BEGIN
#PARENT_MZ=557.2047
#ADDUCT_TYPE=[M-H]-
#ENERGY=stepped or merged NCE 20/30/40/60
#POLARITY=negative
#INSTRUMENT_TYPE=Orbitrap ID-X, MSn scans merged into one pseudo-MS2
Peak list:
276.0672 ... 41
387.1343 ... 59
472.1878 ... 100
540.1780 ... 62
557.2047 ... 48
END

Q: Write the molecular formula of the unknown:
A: C27H31FN4O8
Q: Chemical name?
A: Eravacycline
Q: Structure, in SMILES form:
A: CN(C)C1C(=O)C(C(N)=O)=C(O)C2(O)C(=O)C3=C(O)c4c(O)c(NC(=O)CN5CCCC5)cc(F)c4CC3CC12
